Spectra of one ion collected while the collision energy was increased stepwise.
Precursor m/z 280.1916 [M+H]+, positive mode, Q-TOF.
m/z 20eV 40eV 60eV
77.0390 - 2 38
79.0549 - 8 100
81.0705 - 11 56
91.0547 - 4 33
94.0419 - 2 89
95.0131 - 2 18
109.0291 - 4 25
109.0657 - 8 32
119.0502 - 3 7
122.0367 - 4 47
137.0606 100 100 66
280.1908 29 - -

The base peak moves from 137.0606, C8H9O2+, at the lowest energy to 79.0549, C6H7+, at the highest.
{"fragments": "137.0606 C8H9O2+; 122.0367 C7H6O2+; 109.0657 C7H9O+; 109.0291 C6H5O2+; 95.0131 C5H3O2+; 94.0419 C6H6O+; 91.0547 C7H7+; 81.0705 C6H9+", "formula": "C16H25NO3", "smiles": "COCC1CCCN(C(=O)c2ccoc2C(C)C)CC1", "name": "4-(methoxymethyl)-1-[2-(propan-2-yl)furan-3-carbonyl]azepane"}
